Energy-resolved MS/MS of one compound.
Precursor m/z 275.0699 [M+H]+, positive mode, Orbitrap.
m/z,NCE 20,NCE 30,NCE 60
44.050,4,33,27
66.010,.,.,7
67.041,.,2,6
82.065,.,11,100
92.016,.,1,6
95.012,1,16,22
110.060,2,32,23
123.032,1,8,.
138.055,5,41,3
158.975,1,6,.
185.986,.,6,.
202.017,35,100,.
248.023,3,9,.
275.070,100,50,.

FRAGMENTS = 202.017 C7H8NO4S+, 138.055 C7H8NO2+, 110.060 C6H8NO+, 95.012 C5H3O2+, 44.050 C2H6N+
FORMULA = C10H14N2O5S
SMILES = N1(C(=O)c2ccc(S(=O)(=O)N(C)C)o2)CC(O)C1
